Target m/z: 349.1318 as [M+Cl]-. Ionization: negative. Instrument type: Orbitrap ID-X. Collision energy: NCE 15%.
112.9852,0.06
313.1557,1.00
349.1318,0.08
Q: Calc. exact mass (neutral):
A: 314.1630
Q: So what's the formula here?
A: C18H22N2O3
Q: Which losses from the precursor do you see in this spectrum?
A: ClH (hydrogen chloride) to 313.1557
Q: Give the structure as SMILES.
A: C(=O)(c1c(C)[nH]c2ccccc12)N1CCCC(CCC(=O)O)C1
